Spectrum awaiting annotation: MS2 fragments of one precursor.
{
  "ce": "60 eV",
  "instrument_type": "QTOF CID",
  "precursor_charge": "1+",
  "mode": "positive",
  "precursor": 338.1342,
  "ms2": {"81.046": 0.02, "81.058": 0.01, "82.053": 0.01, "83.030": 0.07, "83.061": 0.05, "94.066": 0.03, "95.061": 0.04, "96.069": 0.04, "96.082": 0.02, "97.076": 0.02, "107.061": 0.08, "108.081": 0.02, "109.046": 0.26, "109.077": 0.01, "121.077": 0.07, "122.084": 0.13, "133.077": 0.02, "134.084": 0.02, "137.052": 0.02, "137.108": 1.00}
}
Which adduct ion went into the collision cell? [M+H]+. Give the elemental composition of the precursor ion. C16H21FN3O2S+. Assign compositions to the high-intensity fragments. 122.084 C7H10N2+, 109.046 C7H6F+, 96.069 C5H8N2+, 83.061 C4H7N2+. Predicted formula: C16H20FN3O2S. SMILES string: Cc1cccc(F)c1S(=O)(=O)N1CC(C)(C)C1c1nccn1C.
